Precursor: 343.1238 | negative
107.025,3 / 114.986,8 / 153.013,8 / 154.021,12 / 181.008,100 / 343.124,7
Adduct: [M-H]-
Neutral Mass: 344.1307
Formula: C17H20N4O2S
Smiles: Cc1cc(=O)nc(SCC(=O)N2CCN(c3ccccc3)CC2)[nH]1
Instrument: Orbitrap ID-X
Collision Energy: 30% (normalized)
